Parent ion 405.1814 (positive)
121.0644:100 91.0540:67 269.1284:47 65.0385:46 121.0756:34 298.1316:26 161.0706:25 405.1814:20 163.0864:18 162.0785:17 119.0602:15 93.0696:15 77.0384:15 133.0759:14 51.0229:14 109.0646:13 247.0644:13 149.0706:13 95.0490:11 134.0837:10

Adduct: [M+H]+
Candidate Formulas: C17H24N8O2S (-0.4 ppm), C19H27F3N2O2S (-1.0 ppm), C24H24N2O4 (+1.3 ppm), C16H29ClN6O2S (-4.9 ppm); 61 CHNOPSFCl formulas within 5 ppm
Formula: C24H24N2O4
Precursor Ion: C24H25N2O4+
Fragments: 269.1284 C16H17N2O2+; 121.0644 C8H9O+; 91.0540 C7H7+
Smiles: Cc1ccc(OCC(=O)Nc2ccc(NC(=O)COc3ccc(C)cc3)cc2)cc1
Instrument: Orbitrap ID-X, MSn scans merged into one pseudo-MS2
Collision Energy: merged NCE 20/30/40/60
